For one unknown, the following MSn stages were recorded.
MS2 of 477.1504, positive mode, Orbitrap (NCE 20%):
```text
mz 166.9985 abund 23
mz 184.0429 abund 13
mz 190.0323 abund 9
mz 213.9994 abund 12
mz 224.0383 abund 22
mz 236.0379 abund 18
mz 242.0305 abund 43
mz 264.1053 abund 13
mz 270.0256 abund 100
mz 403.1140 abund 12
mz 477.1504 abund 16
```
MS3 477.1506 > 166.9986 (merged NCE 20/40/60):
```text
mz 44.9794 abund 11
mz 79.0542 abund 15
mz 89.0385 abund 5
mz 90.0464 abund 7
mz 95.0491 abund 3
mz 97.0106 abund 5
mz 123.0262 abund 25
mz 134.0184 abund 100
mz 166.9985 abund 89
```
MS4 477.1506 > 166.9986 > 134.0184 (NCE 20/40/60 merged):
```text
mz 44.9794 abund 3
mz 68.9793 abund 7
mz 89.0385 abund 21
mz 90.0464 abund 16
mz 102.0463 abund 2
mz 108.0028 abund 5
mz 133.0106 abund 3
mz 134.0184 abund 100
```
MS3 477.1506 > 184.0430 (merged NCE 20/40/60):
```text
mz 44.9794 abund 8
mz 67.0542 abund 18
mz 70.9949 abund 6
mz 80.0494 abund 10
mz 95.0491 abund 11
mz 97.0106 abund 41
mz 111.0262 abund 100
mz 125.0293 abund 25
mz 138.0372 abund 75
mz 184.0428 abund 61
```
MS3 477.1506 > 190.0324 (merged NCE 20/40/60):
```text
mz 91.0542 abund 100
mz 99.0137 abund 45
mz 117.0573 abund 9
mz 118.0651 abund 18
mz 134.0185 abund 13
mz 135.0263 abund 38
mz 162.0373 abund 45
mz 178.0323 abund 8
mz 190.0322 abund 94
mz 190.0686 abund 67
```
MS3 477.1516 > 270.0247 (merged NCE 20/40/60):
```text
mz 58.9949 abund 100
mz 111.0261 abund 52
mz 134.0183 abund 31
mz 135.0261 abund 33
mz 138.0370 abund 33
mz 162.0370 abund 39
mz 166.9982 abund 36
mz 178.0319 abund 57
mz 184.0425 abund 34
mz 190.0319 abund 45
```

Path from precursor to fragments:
C23H29N2O5S2+ -(C15H22N2O5)-> C8H7S2+ -(HS)-> C8H6S+
C23H29N2O5S2+ -(C15H19NO3S)-> C8H10NO2S+
C23H29N2O5S2+ -(C13H21NO4S)-> C10H8NOS+
C23H29N2O5S2+ -(C12H17NO2)-> C11H12NO3S2+
{"adduct": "[M+H]+", "formula": "C23H28N2O5S2", "smiles": "c1csc(C2CN(CC(=O)O)C(=O)C(NC(CCc3ccccc3)C(=O)OCC)CS2)c1", "name": "Temocapril"}
